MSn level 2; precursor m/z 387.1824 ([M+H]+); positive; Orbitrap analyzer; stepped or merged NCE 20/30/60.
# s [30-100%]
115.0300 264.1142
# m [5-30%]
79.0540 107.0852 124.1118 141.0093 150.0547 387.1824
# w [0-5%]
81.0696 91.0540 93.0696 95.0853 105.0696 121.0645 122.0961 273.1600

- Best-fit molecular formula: C20H23FN4O3
- Propose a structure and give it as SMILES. COc1cccc(NC(=O)N2CC3CCCC3(COc3ncc(F)cn3)C2)c1
